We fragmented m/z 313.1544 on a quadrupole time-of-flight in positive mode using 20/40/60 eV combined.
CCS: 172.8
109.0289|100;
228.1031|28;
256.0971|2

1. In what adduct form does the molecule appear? [M+H]+
2. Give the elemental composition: C18H20N2O3
3. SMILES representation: Cc1occc1C(=O)NC(Cc1ccccc1)C(=O)NC1CC1
